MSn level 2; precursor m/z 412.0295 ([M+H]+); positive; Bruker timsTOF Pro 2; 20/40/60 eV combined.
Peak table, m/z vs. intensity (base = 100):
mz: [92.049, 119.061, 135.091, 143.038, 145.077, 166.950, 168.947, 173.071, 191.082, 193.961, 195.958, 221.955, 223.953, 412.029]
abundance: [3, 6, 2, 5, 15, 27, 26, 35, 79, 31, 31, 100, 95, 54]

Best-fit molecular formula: C19H14BrN3O3
Structure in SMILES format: Cc1cccn2c(=O)cc(COC(=O)c3cc4cc(Br)ccc4[nH]3)nc12
